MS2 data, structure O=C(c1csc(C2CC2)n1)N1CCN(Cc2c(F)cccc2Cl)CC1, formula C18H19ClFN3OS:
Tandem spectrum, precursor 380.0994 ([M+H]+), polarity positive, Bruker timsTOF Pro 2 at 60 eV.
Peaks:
# Dominant (>30%)
143.0062 152.0169
# Intermediate (5-30%)
97.0111 107.0297 124.0220 151.0326
# Minor (<5%)
80.0502 108.0370
